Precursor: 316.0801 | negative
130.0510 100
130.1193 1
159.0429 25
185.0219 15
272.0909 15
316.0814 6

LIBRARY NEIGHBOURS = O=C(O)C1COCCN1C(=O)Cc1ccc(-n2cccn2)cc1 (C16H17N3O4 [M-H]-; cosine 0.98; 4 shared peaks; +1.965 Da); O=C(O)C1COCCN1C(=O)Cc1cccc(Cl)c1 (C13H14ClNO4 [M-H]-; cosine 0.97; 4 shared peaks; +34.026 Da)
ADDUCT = [M-H]-
FORMULA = C14H14F3NO4
NEUTRAL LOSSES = CO2 (carbon dioxide) to 272.0909
RDBE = 7
SMILES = O=C(O)C1COCCN1C(=O)Cc1ccc(C(F)(F)F)cc1
INSTRUMENT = Bruker timsTOF Pro 2
COLLISION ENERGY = 20 eV
CCS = 170.7
